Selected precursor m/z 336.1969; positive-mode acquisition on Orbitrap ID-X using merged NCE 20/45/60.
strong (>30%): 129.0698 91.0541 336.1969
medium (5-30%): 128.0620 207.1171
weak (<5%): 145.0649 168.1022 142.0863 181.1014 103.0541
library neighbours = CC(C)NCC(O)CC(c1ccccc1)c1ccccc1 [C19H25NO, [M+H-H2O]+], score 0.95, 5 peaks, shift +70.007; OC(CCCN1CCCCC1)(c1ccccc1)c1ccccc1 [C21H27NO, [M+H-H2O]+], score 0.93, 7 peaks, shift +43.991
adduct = [M+H]+
formula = C22H25NO2
fragments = 207.1171 C16H15+; 129.0698 C10H9+; 128.0620 C10H8+; 91.0541 C7H7+
smiles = O=C(O)C1CCCN(CCC=C(c2ccccc2)c2ccccc2)C1
